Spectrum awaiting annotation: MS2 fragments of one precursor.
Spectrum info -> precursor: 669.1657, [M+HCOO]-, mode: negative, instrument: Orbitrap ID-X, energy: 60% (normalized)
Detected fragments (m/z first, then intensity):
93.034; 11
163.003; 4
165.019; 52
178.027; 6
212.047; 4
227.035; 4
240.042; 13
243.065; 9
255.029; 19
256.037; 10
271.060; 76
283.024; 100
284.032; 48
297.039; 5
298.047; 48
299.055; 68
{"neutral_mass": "624.1690", "precursor_ion": "C29H33O18-", "fragments": "299.055 C16H11O6-, 298.047 C16H10O6-, 271.060 C15H11O5-, 178.027 C9H6O4-, 93.034 C6H5O-", "formula": "C28H32O16", "rdbe": "13", "smiles": "COc1cc(O)c2c(=O)c(OC3OC(CO)C(O)C(O)C3O)c(-c3ccc(OC4OC(CO)C(O)C(O)C4O)cc3)oc2c1", "name": "Complanatuside", "main_family": "Fabaceae"}
